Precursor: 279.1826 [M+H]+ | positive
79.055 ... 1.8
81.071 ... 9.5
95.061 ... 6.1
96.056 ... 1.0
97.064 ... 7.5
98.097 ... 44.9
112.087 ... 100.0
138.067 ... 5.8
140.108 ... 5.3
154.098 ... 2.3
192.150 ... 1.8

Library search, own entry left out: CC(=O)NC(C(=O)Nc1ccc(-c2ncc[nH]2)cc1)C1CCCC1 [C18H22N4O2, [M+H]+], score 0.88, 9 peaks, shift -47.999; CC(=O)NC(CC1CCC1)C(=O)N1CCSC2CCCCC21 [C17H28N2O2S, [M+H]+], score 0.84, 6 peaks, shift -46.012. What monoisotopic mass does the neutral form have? 278.1743. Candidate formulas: C11H23FN4O3 (-0.3 ppm), C12H27N2O3P (-2.2 ppm), C14H22N4O2 (+3.8 ppm), C14H30OS2 (+5.4 ppm); 9 CHNOPSFCl formulas within 10 ppm. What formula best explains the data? C14H22N4O2. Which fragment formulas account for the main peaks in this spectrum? 112.087 C5H10N3+; 98.097 C6H12N+; 81.071 C6H9+. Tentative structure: CC(=O)NC(C(=O)Nc1cc(C)nn1C)C1CCCC1. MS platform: Bruker timsTOF Pro 2. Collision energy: 40 eV. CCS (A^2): 170.5.
